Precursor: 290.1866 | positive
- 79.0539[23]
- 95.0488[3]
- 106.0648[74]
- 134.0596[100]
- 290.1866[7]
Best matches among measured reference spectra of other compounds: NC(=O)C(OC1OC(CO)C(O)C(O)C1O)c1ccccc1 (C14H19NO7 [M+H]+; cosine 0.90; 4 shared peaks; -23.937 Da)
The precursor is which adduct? [M+H]+
What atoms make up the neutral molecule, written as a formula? C16H23N3O2
Precursor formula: C16H24N3O2+
Total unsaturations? 7
Report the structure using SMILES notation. C(NC(=O)c1cc[nH]c1C1CC1)C1CCN(C(C)=O)CC1
Instrument: Orbitrap ID-X
CE: NCE 15/20/60 merged
